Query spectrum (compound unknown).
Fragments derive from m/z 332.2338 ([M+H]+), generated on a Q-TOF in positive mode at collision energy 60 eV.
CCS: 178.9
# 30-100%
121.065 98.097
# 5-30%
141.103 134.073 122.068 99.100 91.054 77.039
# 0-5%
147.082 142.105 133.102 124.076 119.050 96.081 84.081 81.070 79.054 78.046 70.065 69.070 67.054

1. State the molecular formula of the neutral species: C19H29N3O2
2. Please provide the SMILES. COc1ccc(C2(CNC(=O)NCC3CCNCC3)CCC2)cc1
